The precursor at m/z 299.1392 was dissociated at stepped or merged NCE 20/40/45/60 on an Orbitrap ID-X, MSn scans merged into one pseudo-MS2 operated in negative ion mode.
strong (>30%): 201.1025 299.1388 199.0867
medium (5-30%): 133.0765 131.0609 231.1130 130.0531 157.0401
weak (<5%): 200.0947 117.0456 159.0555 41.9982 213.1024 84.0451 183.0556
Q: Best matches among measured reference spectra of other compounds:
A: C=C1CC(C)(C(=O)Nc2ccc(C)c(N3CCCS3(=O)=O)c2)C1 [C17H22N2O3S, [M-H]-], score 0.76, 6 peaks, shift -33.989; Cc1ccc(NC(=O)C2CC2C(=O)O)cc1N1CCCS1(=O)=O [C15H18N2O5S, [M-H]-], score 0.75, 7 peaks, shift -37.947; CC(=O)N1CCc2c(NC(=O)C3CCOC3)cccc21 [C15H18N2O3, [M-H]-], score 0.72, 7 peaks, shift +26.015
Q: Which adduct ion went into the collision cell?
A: [M-H]-
Q: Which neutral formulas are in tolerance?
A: C12H21ClN6O (-0.2 ppm), C17H20N2O3 (-3.1 ppm), C8H22FN6O3P (-3.4 ppm), C9H22ClFN6O2 (-4.0 ppm); 15 CHNOPSFCl formulas within 5 ppm
Q: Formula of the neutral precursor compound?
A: C17H20N2O3
Q: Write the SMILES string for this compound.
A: C1(C(=O)Nc2ccc3c(c2)N(C(=O)C2CCCO2)CC3)CC1
